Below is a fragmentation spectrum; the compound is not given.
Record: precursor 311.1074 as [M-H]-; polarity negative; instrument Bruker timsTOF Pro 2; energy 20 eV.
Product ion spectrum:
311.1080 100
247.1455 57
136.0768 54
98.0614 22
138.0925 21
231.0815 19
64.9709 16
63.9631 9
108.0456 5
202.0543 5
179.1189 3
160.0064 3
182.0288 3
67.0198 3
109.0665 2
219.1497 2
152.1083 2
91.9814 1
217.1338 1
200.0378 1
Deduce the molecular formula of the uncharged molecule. C14H20N2O4S. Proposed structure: CC1CC1C(=O)N1CC(CS(=O)(=O)NCc2ccco2)C1.
